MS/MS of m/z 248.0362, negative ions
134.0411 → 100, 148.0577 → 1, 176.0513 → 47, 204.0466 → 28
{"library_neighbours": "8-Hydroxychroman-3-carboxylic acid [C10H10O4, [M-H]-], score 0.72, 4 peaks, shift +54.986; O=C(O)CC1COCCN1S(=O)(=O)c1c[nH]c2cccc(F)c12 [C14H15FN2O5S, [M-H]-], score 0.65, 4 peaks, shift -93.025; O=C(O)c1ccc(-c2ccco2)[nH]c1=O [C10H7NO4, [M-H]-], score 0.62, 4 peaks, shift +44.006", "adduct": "[M-H]-", "formula": "C12H8FNO4", "smiles": "O=C(O)c1coc(C(=O)Nc2cccc(F)c2)c1", "name": "5-[(3-fluorophenyl)carbamoyl]furan-3-carboxylic acid", "instrument": "Bruker timsTOF Pro 2", "collision_energy": "20 eV", "ccs": "157.9"}
